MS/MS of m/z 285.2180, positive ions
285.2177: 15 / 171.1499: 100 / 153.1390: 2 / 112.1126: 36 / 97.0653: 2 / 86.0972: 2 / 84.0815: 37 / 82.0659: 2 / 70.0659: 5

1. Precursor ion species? [M+H]+
2. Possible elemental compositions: C15H28N2O3 (+2.6 ppm), C13H25FN6 (-6.2 ppm), C15H28F4 (-7.0 ppm), C8H25FN8O2 (+8.0 ppm)
3. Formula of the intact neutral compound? C15H28N2O3
4. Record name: 3-{[4-(hydroxymethyl)oxan-4-yl](methyl)amino}-1-(propan-2-yl)piperidin-2-one
5. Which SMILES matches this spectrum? CC(C)N1CCCC(N(C)C2(CO)CCOCC2)C1=O
6. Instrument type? Bruker timsTOF Pro 2
7. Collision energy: 20/40/60 eV combined
8. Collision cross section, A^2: 168.4
